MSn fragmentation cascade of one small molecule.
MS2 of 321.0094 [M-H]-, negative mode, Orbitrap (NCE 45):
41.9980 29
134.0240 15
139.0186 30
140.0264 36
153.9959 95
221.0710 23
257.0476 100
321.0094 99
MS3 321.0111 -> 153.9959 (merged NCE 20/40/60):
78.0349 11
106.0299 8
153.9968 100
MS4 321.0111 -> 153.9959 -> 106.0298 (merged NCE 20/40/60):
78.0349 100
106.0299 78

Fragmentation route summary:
C14H10ClN2O3S- -(C8H6ClNO)-> C6H4NO2S- -(OS)-> C6H4NO-
1. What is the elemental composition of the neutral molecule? C14H11ClN2O3S
2. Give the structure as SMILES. S1(=O)(=O)c2ccccc2NC(=O)N1c1ccc(C)c(Cl)c1
